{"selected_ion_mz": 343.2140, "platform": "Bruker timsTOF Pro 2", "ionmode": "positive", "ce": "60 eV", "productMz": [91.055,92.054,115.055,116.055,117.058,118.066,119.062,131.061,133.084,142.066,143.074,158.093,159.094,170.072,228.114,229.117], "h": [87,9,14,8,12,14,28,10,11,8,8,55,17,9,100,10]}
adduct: [M+H]+
neutral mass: 342.2056
precursor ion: C19H27N4O2+
fragments: 228.114 C13H14N3O+; 170.072 C10H8N3+; 91.055 C7H7+
diagnostic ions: 91.055 = benzyl/tropylium
formula: C19H26N4O2
rdbe: 9
groups: amide; benzene ring
smiles: Cc1nc(C(=O)NC2(C)CCCOC2)nn1-c1ccccc1C(C)C
name: 5-methyl-N-(3-methyloxan-3-yl)-1-[2-(propan-2-yl)phenyl]-1H-1,2,4-triazole-3-carboxamide
